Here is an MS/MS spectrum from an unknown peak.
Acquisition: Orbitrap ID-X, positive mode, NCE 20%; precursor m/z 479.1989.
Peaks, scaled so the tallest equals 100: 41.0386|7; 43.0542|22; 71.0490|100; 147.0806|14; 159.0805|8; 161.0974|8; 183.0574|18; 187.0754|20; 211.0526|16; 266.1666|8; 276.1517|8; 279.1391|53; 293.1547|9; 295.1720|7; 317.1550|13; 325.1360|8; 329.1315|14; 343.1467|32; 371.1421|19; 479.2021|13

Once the [M+H]+ adduct is accounted for, M = 479.1989 - 1.0073 = 478.1916 Da.
formula_candidates=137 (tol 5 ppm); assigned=C26H32ClFO5; error=-1.3 ppm; rdbe=10
Product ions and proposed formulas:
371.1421 C19H25ClFO4+, loss of C7H8O
343.1467 C18H25ClFO3+, loss of C8H8O2
279.1391 C16H20FO3+, loss of C10H13ClO2
187.0754 C12H11O2+, loss of C14H22ClFO3
183.0574 C10H12ClO+, loss of C16H21FO4
71.0490 C4H7O+, loss of C22H26ClFO4
43.0542 C3H7+, loss of C23H26ClFO5
Substructure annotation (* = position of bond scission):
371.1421 *CCC1C2CC(C)C(OC(=O)CCC)(C(=O)CCl)C2(C)CC(=O)C1(*)F
71.0490 *C(=O)CCC
Predicted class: Pregnane steroids
Result: clobetasone butyrate | C26H32ClFO5 | CCCC(=O)OC1(C(=O)CCl)C(C)CC2C3CCC4=CC(=O)C=CC4(C)C3(F)C(=O)CC21C
